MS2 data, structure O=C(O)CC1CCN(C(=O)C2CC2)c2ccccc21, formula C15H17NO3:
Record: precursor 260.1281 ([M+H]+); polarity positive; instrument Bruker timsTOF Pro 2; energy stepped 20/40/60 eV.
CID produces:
(132.0813, 100)(C9H10N+) (130.0657, 63)(C9H8N+) (174.0919, 54)(C11H12NO+) (192.1025, 40)(C11H14NO2+) (117.0578, 15)(C8H7N+) (69.0344, 13)(C4H5O+) (260.1290, 10)(C15H18NO3+) (115.0546, 6)(C9H7+) (172.1129, 5)(C12H14N+) (106.0657, 4)(C7H8N+) (200.1078, 4)(C13H14NO+) (77.0394, 3)(C6H5+) (144.0810, 3)(C10H10N+) (105.0705, 2)(C8H9+)
